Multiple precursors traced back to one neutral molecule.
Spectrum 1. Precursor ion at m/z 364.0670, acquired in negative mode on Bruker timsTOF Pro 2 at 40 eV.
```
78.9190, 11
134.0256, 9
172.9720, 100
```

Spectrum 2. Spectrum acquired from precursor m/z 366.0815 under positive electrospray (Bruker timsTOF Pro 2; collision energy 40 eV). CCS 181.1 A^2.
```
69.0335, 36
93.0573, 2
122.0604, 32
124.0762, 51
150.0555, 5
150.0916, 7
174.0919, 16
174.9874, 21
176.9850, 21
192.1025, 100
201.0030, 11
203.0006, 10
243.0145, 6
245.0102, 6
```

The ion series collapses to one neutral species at 365.0743 from 364.0670 as [M-H]-; 365.0742 from 366.0815 as [M+H]+.
Question: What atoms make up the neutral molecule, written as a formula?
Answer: C16H20BrN3O2
Question: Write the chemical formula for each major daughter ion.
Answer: from the [M+H]+ precursor, 192.1025 C11H14NO2+; 174.9874 C5H8BrN2+; 124.0762 C7H10NO+; 122.0604 C7H8NO+; 69.0335 C4H5O+
Question: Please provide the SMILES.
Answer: COc1ccc(NC(=O)CC(C)n2nc(C)c(Br)c2C)cc1
